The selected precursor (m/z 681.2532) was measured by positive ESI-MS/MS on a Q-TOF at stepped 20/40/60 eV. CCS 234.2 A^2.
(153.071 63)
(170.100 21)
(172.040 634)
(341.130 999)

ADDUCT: [2M+H]+
FORMULA: C19H17FN2O3
PRECURSOR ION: C38H35F2N4O6+
SMILES: c1(=O)[nH]cc(C(=O)NCCc2ccc(F)c(OC)c2)c2ccccc12
NAME: N-[2-(4-fluoro-3-methoxyphenyl)ethyl]-1-oxo-1,2-dihydroisoquinoline-4-carboxamide
